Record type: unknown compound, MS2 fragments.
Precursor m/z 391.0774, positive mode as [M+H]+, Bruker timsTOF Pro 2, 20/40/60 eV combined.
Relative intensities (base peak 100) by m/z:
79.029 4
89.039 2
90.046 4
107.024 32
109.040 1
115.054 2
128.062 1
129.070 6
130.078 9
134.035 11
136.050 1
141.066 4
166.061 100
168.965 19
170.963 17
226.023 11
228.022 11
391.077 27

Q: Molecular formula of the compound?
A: C17H19BrN4O2
Q: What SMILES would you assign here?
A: COCc1cc(NC(=O)N2CC(Cc3ccccc3Br)C2)ncn1
